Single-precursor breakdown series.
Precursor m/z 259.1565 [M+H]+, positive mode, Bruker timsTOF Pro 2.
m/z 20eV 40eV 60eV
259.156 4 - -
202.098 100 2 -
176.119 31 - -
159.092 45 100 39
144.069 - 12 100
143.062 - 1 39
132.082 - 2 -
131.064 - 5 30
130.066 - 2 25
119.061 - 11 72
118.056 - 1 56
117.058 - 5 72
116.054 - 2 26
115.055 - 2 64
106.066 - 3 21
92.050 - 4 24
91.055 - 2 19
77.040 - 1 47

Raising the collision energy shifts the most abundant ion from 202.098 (C11H12N3O+) to 144.069 (C9H8N2+).
- Assign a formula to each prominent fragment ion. 202.098 C11H12N3O+; 176.119 C10H14N3+; 159.092 C10H11N2+; 144.069 C9H8N2+; 143.062 C9H7N2+; 130.066 C9H8N+; 119.061 C7H7N2+; 77.040 C6H5+
- Identify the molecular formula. C14H18N4O
- In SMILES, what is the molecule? Cn1nc(CCNC(=O)NC2CC2)c2ccccc21
